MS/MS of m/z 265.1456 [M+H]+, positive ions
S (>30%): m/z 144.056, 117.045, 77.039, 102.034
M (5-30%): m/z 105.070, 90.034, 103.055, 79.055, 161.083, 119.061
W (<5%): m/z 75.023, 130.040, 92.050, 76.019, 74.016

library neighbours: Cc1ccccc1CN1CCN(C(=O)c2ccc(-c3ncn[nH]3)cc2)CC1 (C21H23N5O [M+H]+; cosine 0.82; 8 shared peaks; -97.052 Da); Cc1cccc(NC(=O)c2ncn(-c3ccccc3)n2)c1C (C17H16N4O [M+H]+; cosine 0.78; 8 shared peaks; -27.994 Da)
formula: C16H16N4
precursor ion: C16H17N4+
diagnostic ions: 77.039 = phenyl
smiles: CC(Nc1nc(N)nc2ccccc12)c1ccccc1
instrument: Bruker timsTOF Pro 2
collision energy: 60 eV
